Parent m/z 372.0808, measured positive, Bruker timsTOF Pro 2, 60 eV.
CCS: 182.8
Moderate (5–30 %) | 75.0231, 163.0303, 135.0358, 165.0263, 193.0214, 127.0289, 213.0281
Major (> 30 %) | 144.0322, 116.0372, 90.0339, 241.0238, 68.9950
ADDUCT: [M+H]+
FORMULA: C15H12F3N3O5
SMILES: O=C(O)C1CN(C(=O)c2ccc(-c3noc(C(F)(F)F)n3)cc2)CCO1
